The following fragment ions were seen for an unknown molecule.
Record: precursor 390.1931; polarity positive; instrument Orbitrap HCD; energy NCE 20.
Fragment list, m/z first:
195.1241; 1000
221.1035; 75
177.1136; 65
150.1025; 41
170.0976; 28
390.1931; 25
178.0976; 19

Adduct [M+H]+ -> M = 390.1931 - 1.0073 = 389.1858 Da
formula_candidates=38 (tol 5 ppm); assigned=C19H24FN5O3; error=-1.3 ppm; rdbe=10
Taking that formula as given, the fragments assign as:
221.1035 C10H13N4O2+, loss of C9H12FNO
195.1241 C9H15N4O+, loss of C10H10FNO2
177.1136 C9H13N4+, loss of C10H12FNO3
150.1025 C8H12N3+, loss of C11H13FN2O3
Structural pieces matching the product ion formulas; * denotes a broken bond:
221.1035 *C(=O)NC1CCCN(c2ccn(C)n2)C1=O
195.1241 *NC1CCCN(c2ccn(C)n2)C1=O
Match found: C19H24FN5O3 / Cn1ccc(N2CCCC(NC(=O)NC(CO)Cc3ccc(F)cc3)C2=O)n1
